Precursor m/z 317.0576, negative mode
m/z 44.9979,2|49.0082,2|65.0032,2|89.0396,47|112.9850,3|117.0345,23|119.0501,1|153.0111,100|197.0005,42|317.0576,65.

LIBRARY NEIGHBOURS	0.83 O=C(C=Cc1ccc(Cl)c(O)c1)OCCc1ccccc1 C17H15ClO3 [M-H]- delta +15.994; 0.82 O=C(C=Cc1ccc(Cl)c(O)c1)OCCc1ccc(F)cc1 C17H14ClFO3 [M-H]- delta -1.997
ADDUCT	[M-H]-
NEUTRAL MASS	318.0659
FORMULA	C17H15ClO4
SMILES	c1(O)cccc(CCOC(=O)C=Cc2ccc(Cl)c(O)c2)c1
INSTRUMENT	Orbitrap ID-X, MSn scans merged into one pseudo-MS2
COLLISION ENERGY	stepped or merged NCE 20/40/45/60
